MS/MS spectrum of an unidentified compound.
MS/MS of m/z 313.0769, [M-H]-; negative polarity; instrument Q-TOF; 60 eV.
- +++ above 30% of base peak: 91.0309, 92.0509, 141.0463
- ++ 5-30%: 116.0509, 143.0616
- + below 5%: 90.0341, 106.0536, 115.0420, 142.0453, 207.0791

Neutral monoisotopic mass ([M-H]-): 313.0769 + 1.0073 = 314.0842 Da
Mass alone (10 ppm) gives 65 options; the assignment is C15H14N4O2S, error +1.4 ppm, RDBE 11.
Interpretation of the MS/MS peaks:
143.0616 C9H7N2-, loss of C6H6N2O2S
141.0463 C9H5N2-, loss of C6H8N2O2S
92.0509 C6H6N-, loss of C9H7N3O2S
91.0309 C5H3N2-, loss of C10H10N2O2S
Substructures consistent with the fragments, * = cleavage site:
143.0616 *c1cnn(-c2ccccc2)c1
141.0463 *c1cnn(-c2ccccc2)c1
92.0509 *c1cccc(C)n1
91.0309 *Nc1cccc(*)n1
Conclusion: N-(6-methylpyridin-2-yl)-1-phenyl-1H-pyrazole-4-sulfonamide, C15H14N4O2S, n1c(C)cccc1NS(=O)(=O)c1cnn(-c2ccccc2)c1.
